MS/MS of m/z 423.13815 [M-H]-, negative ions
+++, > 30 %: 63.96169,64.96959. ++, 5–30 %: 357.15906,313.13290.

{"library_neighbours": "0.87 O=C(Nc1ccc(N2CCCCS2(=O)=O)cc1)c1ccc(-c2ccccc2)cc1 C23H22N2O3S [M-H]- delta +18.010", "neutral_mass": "424.1457", "formula": "C23H24N2O4S", "smiles": "CCOc1ccc2ccccc2c1C(=O)Nc1ccc(N2CCCCS2(=O)=O)cc1", "instrument": "Orbitrap ID-X", "collision_energy": "NCE 30"}
